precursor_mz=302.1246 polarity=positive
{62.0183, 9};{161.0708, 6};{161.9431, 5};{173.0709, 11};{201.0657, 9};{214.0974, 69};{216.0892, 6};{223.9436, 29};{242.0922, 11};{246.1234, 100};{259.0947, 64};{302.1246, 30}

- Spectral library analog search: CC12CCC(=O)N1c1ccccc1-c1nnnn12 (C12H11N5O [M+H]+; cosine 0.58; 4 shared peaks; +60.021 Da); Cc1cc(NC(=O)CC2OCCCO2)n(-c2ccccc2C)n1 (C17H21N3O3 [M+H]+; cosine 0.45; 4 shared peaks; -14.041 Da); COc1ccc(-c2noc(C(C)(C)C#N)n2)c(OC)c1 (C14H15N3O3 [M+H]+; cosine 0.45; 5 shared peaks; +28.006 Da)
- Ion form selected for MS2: [M+H]+
- Formula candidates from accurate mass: C10H20FNO8 (+0.1 ppm), C14H15N5O3 (-0.6 ppm), C9H16ClN9O (+2.3 ppm), C9H24ClN5S2 (+3.8 ppm), C13H19NO7 (+3.9 ppm); 17 CHNOPSFCl formulas within 5 ppm
- What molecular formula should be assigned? C14H15N5O3
- Best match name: N-(2-METHOXYETHYL)-7-METHYL-4-OXO-4H,5H-[1,2,3]TRIAZOLO[1,5-A]QUINOXALINE-3-CARBOXAMIDE
- Identify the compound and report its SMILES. COCCNC(=O)c1nnn2c1c(=O)[nH]c1cc(C)ccc12
- Instrument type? Orbitrap ID-X
- CE: 20% (normalized)
